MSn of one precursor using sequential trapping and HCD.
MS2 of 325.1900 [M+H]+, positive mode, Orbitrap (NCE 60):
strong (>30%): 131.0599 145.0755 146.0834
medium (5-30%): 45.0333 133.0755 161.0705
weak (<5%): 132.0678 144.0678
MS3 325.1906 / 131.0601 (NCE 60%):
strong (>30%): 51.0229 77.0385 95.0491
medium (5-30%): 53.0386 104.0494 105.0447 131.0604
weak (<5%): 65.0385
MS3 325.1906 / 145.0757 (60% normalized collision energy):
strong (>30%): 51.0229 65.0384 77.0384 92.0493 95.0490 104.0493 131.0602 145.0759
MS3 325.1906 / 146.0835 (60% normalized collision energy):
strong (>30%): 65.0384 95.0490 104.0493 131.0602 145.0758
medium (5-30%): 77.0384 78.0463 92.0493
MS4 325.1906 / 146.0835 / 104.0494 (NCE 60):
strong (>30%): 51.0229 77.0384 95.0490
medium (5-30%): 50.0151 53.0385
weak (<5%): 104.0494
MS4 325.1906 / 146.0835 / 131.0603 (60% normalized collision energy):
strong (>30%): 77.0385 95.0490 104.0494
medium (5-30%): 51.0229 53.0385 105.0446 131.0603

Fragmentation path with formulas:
C20H25N2O2+, minus C12H18O2 gives C8H7N2+
C20H25N2O2+, minus C11H16O2 gives C9H9N2+
C20H25N2O2+, minus C11H15O2 gives C9H10N2+, minus C2H4N gives C7H6N+
C20H25N2O2+, minus C11H15O2 gives C9H10N2+, minus CH3 gives C8H7N2+
Formula: C20H24N2O2
Smiles: COCn1c(COc2cc(C)ccc2C(C)C)nc2ccccc21
